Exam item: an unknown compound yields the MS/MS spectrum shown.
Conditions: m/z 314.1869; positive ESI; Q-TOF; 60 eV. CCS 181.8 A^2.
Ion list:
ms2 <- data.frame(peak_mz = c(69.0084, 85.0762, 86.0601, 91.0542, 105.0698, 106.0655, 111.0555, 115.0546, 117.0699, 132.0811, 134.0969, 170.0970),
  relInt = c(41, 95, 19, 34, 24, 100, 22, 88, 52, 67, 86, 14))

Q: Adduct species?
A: [M+H]+
Q: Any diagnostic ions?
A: 91.0542 = benzyl/tropylium
Q: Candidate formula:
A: C18H23N3O2
Q: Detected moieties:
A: amide, benzene ring
Q: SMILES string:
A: CCCc1noc(CCCC(=O)Nc2ccc3c(c2)CCC3)n1
Q: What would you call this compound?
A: N-(2,3-dihydro-1H-inden-5-yl)-4-(3-propyl-1,2,4-oxadiazol-5-yl)butanamide
